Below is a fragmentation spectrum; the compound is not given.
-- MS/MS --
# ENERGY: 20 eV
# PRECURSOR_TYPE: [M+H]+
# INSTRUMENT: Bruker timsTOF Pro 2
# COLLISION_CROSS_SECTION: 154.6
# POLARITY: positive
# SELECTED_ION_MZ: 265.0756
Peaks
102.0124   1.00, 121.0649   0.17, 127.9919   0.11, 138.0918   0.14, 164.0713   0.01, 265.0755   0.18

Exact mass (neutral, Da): 264.0681. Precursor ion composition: C11H13N4O2S+. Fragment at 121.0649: C8H9O+. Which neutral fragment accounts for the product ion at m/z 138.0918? C3HN3OS. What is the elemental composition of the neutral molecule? C11H12N4O2S. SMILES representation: O=C(NCCc1cccc(O)c1)Nc1cnns1.
